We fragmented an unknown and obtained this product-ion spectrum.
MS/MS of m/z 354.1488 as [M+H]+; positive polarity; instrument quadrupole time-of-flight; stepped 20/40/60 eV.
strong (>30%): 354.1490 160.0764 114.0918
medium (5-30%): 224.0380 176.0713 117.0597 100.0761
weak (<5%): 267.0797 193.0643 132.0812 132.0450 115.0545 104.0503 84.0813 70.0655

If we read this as [M+H]+, the neutral should be 354.1488 - 1.0073 = 353.1415 Da.
My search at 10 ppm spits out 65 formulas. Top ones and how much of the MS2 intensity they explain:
C15H21FN5O2P -0.5 ppm, 87%
C14H17F2N7O2 +1.0 ppm, 87%
C16H23N3O4S +1.7 ppm, 96%
C14H20FN7OS -5.3 ppm, 87%
C18H24ClNO4 +6.1 ppm, 87%
On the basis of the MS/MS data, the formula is C16H23N3O4S (+1.7 ppm; 7 rings and double bonds).
Explained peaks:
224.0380 C10H10NO3S+, loss of C6H14N2O
160.0764 C10H10NO+, loss of C6H14N2O3S
132.0450 C8H6NO+, loss of C8H18N2O3S
114.0918 C6H12NO+, loss of C10H12N2O3S
104.0503 C7H6N+, loss of C9H18N2O4S
100.0761 C5H10NO+, loss of C11H14N2O3S; methylene-morpholinium
70.0655 C4H8N+, loss of C12H16N2O4S; pyrrolinium (proline/pyrrolidine immonium)
Rough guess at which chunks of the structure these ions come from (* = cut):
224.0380 *S(=O)(=O)c1ccc(N2CCCC2=O)cc1
160.0764 *c1ccc(N2CCCC2=O)cc1
114.0918 *CCN1CCOCC1
100.0761 *CN1CCOCC1
Answer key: N-[2-(morpholin-4-yl)ethyl]-4-(2-oxopyrrolidin-1-yl)benzene-1-sulfonamide (C16H23N3O4S); SMILES O=C1CCCN1c1ccc(S(=O)(=O)NCCN2CCOCC2)cc1
